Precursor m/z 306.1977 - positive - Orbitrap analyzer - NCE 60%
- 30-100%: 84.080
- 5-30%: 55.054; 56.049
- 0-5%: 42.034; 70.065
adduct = [M+H]+
formula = C17H24FN3O
fragments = 84.080 C5H10N+; 56.049 C3H6N+; 55.054 C4H7+
smiles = Cc1c(F)cccc1NC(=O)N1CCC(CN2CCCC2)C1
